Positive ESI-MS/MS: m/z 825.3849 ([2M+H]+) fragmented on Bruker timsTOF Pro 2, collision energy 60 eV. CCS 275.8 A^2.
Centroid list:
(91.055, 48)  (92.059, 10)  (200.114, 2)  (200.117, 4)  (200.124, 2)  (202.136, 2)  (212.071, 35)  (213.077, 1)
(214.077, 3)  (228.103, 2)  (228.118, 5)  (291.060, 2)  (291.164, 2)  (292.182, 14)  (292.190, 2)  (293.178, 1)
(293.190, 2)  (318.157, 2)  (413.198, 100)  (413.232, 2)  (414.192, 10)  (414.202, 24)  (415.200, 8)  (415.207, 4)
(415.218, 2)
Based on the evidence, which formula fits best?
C25H24N4O2
Diagnostic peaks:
91.055 = benzyl/tropylium
Which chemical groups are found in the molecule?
amide, benzene ring, pyridine, piperidine, imidazole
Molecular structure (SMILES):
[nH]1c(C2CCN(C(=O)c3ccc(OCc4ccccc4)nc3)CC2)nc2ccccc12
